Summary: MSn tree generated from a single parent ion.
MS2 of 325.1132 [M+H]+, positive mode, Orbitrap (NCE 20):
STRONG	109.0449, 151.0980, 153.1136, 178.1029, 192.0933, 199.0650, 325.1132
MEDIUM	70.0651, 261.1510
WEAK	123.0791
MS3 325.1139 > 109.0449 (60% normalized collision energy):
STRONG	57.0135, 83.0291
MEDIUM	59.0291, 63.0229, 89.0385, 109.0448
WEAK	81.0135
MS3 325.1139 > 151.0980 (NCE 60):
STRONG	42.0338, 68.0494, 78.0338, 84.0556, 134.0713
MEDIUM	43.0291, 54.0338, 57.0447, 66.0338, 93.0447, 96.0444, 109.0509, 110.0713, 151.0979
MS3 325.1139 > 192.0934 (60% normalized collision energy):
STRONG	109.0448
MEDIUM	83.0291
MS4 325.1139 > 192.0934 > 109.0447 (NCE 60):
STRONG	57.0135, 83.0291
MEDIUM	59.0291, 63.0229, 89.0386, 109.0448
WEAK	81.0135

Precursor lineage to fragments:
C14H18FN4O2S+ -(C7H12N4O2S)-> C7H6F+
C14H18FN4O2S+ -(C7H7FO2S)-> C7H11N4+
Formula	C14H17FN4O2S
Smiles	c1(C)nc(C2CCCN2S(=O)(=O)Cc2cccc(F)c2)n[nH]1
Name	3-{1-[(3-FLUOROPHENYL)METHANESULFONYL]PYRROLIDIN-2-YL}-5-METHYL-4H-1,2,4-TRIAZOLE
